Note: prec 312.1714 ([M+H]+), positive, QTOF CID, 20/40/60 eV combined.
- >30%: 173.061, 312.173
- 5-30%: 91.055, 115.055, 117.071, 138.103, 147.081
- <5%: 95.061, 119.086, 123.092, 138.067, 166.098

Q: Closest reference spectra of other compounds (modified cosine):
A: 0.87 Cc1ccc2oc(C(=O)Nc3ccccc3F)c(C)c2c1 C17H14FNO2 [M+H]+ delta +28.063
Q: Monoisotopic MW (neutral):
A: 311.1634
Q: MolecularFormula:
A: C18H21N3O2
Q: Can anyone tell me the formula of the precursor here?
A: C18H22N3O2+
Q: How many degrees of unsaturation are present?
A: 10
Q: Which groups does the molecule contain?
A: amide; benzene ring; furan; pyrazole
Q: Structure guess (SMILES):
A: CCn1nc(C)c(NC(=O)c2oc3c(C)cccc3c2C)c1C
